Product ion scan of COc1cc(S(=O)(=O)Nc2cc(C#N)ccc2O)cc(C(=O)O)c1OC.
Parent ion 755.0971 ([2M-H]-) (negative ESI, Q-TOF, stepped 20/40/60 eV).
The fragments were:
Tall [over 30%]: 377.045 [C16H13N2O7S-] 201.023 [C8H9O4S-]
Medium [5 to 30%]: 245.012 [C9H9O6S-]
Short [up to 5%]: 171.012 [C7H7O3S-] 137.060 [C8H9O2-] 107.049 [C7H7O-]
CCS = 244.6
